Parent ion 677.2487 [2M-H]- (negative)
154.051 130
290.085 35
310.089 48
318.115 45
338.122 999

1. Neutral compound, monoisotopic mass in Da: 339.1282
2. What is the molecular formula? C17H19F2NO4
3. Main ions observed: 318.115 C17H17FNO4-; 154.051 C7H8NO3-
4. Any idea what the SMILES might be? c1cc(F)cc(F)c1C1(NC(=O)C2CC(C)C(C(=O)O)O2)CCC1
5. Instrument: Bruker timsTOF Pro 2
6. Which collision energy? 20/40/60 eV combined
7. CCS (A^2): 252.2
